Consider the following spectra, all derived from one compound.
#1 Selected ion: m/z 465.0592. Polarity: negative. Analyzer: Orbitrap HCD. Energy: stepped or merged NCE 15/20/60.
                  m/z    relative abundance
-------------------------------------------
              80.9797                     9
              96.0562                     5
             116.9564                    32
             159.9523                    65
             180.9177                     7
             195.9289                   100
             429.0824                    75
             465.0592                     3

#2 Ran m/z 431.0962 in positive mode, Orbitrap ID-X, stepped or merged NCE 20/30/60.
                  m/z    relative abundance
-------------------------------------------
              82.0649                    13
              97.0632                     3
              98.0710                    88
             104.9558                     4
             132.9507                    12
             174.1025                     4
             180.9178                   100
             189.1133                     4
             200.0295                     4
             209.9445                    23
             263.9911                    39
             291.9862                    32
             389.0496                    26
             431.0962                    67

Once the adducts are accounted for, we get 430.0898 from 465.0592 as [M+Cl]-, 430.0889 from 431.0962 as [M+H]+.
1. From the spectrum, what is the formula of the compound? C17H23ClN4O3S2
2. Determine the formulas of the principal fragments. from the [M+H]+ precursor, 389.0496 C14H18ClN4O3S2+, 291.9862 C10H11ClNO3S2+, 263.9911 C9H11ClNO2S2+, 180.9178 C4H2ClO2S2+, 98.0710 C4H8N3+
3. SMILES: c1cc(Cl)sc1S(=O)(=O)N1CCC(C(=O)Nc2cc(C)nn2C(C)C)CC1
